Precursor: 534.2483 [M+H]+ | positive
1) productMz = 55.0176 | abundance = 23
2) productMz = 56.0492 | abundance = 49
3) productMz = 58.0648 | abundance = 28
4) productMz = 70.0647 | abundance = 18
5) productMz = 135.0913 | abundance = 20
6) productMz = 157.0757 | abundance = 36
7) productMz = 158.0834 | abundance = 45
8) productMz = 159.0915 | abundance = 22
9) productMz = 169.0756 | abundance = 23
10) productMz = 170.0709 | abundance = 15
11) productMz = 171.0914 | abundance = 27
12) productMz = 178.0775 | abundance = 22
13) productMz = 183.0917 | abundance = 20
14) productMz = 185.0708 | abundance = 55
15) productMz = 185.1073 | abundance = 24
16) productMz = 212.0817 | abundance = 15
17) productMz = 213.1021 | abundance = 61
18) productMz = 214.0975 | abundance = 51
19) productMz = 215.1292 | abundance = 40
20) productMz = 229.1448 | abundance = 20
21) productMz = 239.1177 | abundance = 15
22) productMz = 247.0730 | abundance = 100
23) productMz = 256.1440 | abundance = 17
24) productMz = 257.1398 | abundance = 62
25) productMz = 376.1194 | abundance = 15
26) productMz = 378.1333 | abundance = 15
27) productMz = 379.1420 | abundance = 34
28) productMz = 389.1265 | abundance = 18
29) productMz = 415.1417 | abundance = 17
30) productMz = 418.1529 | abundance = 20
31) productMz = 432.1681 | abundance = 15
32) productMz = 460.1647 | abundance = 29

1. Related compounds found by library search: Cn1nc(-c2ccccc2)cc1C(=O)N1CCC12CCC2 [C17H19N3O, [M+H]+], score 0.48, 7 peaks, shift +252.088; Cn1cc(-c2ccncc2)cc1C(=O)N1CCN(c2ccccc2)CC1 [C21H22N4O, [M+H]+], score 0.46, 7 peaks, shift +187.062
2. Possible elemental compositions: C29H37F2NO4S (-0.2 ppm), C30H30F3N5O (+1.5 ppm), C26H37FN5O2PS (+3.9 ppm); 140 CHNOPSFCl formulas within 5 ppm
3. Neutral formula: C30H30F3N5O
4. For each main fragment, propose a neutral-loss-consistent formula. 257.1398 C14H17N4O+, 213.1021 C13H13N2O+, 56.0492 C3H6N+
5. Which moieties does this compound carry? amide; secondary amine; aniline nitrogen; benzene ring; piperazine; pyrazole; trifluoromethyl
6. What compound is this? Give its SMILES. CNC(=O)CCc1cc(-c2ccc(-c3ccc(C(F)(F)F)cc3)cc2)nn1-c1ccc(N2CCNCC2)cc1
7. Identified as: ILK-IN-2
8. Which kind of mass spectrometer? Orbitrap ID-X
9. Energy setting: NCE 60%
